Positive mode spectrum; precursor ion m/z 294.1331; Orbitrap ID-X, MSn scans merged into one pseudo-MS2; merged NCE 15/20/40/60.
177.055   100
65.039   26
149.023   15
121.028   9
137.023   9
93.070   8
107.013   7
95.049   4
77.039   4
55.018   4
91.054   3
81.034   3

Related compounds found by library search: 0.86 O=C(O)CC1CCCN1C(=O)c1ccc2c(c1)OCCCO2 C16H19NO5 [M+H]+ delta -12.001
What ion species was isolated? [M+H]+
What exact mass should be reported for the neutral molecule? 293.1263
From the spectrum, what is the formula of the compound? C15H19NO5
Key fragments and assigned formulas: 177.055 C10H9O3+, 149.023 C8H5O3+, 65.039 C5H5+
Functional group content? carboxylic acid, amide, benzene ring
Inferred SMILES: CC(C)C(NC(=O)c1ccc2c(c1)OCCCO2)C(=O)O
